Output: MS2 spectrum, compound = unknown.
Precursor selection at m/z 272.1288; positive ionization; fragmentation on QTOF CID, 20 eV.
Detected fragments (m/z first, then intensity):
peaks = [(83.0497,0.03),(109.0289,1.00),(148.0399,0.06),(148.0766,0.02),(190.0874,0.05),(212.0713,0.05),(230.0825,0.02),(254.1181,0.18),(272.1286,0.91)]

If [M+H]+ is correct, the neutral compound is 272.1288 - 1.0073 = 271.1215 Da.
Of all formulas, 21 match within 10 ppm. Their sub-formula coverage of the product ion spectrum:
C16H17NO3 +2.5 ppm, 100%
C11H18ClN5O +5.7 ppm, 100%
C10H18N5O2P +6.3 ppm, 100%
Fragment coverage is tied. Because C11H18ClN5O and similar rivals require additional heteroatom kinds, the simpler C16H17NO3 is chosen (+2.5 ppm; RDBE 9).
Consistent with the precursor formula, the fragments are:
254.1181 C16H16NO2+, loss of water (H2O)
212.0713 C13H10NO2+, loss of C3H8O
190.0874 C11H12NO2+, loss of C5H6O
148.0399 C8H6NO2+, loss of C8H12O
109.0289 C6H5O2+, loss of C10H13NO
Q: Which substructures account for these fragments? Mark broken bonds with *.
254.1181 *c1c(CC(*)(C)C)cccc1NC(=O)c1ccc(C)o1
212.0713 *Cc1cccc(NC(=O)c2ccc(C)o2)c1*
190.0874 *C(=O)Nc1cccc2c1OC(C)(C)C2
109.0289 *C(=O)c1ccc(C)o1
Assigned: N-(2,2-dimethyl-2,3-dihydro-1-benzofuran-7-yl)-5-methylfuran-2-carboxamide / C16H17NO3 / c1(NC(=O)c2ccc(C)o2)cccc2c1OC(C)(C)C2
